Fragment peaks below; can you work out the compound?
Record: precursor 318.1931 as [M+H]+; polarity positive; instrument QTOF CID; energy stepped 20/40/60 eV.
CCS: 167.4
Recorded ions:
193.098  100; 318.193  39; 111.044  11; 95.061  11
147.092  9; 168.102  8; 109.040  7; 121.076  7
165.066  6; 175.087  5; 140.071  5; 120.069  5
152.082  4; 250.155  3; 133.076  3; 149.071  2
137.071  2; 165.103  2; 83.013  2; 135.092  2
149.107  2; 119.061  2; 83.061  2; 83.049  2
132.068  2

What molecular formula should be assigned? C16H23N5O2
Suggested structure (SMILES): CN(CCn1cccn1)C(=O)C1CCCOC1c1nccn1C
